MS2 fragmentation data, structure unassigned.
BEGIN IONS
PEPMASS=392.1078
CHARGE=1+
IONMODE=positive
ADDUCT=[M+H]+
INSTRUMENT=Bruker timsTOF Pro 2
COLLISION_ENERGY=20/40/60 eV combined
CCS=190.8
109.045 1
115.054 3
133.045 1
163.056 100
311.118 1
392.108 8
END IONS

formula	C18H18FN3O4S
smiles	CC12CC(NC(=O)N1Cc1ccc(S(N)(=O)=O)cc1)c1cc(F)ccc1O2
